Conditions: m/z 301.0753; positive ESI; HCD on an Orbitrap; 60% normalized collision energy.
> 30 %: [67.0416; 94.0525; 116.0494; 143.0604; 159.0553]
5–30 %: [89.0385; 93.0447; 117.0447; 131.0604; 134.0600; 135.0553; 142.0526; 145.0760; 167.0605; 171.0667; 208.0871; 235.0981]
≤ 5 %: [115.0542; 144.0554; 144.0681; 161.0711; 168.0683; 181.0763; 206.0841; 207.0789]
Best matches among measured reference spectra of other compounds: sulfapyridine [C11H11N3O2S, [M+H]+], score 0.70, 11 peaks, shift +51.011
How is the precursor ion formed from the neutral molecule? [M+H]+
Possible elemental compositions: C14H12N4O2S (-0.2 ppm), C22H8N2 (-2.4 ppm), C9H15F3N4S2 (-3.3 ppm), C16H13ClN2O2 (+4.9 ppm); 27 CHNOPSFCl formulas within 5 ppm
Suggest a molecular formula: C14H12N4O2S
Write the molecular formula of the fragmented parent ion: C14H13N4O2S+
Notes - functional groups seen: sulfonamide; benzene ring; pyridine; pyrazole
Suggested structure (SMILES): O=S(=O)(Nc1ccccn1)c1ccc(-n2cccn2)cc1
Assigned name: 4-(1H-pyrazol-1-yl)-N-(pyridin-2-yl)benzene-1-sulfonamide
